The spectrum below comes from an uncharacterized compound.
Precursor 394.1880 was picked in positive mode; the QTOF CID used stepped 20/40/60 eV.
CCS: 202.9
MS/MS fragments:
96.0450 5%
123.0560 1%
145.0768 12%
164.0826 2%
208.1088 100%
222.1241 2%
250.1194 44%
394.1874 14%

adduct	[M+H]+
formula	C21H23N5O3
smiles	Cc1nc(N2CCOCC2)[nH]c(=O)c1CCC(=O)Nc1cnc2ccccc2c1
